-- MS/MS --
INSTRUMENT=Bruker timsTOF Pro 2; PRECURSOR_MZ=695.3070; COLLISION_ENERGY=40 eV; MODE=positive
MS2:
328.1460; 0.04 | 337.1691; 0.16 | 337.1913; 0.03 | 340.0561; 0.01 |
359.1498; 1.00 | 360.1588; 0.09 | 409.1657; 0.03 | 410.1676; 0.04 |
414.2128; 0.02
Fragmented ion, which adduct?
[2M+Na]+
MONOISOTOPIC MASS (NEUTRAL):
336.1586
Chemical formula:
C19H20N4O2
